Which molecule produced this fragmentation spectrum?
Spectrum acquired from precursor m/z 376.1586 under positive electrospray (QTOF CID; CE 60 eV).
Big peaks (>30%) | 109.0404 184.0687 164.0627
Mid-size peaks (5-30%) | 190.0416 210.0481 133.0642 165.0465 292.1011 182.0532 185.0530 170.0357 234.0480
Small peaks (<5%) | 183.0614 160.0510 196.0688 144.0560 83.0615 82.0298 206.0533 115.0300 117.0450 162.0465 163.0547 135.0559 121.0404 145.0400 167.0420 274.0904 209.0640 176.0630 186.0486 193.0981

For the [M+H]+ case the neutral comes to 376.1586 - 1.0073 = 375.1513 Da.
My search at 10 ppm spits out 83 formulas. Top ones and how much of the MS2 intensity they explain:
C20H23ClFN3O -0.1 ppm, 98%
C19H23FN3O2P +0.4 ppm, 100%
C18H19F2N5O2 +1.7 ppm, 100%
C18H22FN5OS -4.2 ppm, 99%
Equal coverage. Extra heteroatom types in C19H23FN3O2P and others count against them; C18H19F2N5O2 stands (+1.7 ppm, RDBE 11).
Which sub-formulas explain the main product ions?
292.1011 C13H12F2N5O+, loss of C5H8O
210.0481 C9H6F2N3O+, loss of C9H14N2O
190.0416 C9H5FN3O+, loss of C9H15FN2O
184.0687 C8H8F2N3+, loss of C10H12N2O2
182.0532 C8H6F2N3+, loss of C10H14N2O2
160.0510 C8H6N3O+, loss of C10H14F2N2O
144.0560 C8H6N3+, loss of C10H14F2N2O2
83.0615 C4H7N2+, loss of C14H13F2N3O2
Fragmentation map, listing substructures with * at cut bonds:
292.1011 *n1ncc(C(=O)Nc2ccc3[nH]c(C(F)F)nc3c2)c1C
210.0481 *C(=O)Nc1ccc2[nH]c(C(F)F)nc2c1
184.0687 *Nc1ccc2[nH]c(C(F)F)nc2c1
182.0532 *Nc1ccc2[nH]c(C(F)F)nc2c1
With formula C18H19F2N5O2, the structure that explains the spectrum is Cc1c(C(=O)Nc2ccc3[nH]c(C(F)F)nc3c2)cnn1C1CCOCC1.
